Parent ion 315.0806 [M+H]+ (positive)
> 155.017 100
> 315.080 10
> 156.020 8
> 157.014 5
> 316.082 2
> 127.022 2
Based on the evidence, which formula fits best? C16H14N2O3S
Known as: methyl 5-[(6-methyl-4-oxo-3,4-dihydroquinazolin-3-yl)methyl]thiophene-2-carboxylate
Translate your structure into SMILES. COC(=O)c1ccc(Cn2cnc3ccc(C)cc3c2=O)s1
Instrument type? Bruker timsTOF Pro 2
Collision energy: 20 eV
Collision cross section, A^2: 176.2
